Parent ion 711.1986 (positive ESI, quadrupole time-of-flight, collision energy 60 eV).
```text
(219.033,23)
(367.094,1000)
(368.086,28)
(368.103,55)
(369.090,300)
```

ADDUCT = [2M+Na]+
NEUTRAL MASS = 344.1040
FORMULA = C17H17ClN4O2
PRECURSOR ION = C34H34Cl2N8NaO4+
RDBE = 11
NAME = 1-(4-chlorophenyl)-N-[(4,5-dimethyl-1,3-oxazol-2-yl)methyl]-3-methyl-1H-pyrazole-4-carboxamide
SMILES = Cc1nn(-c2ccc(Cl)cc2)cc1C(=O)NCc1nc(C)c(C)o1
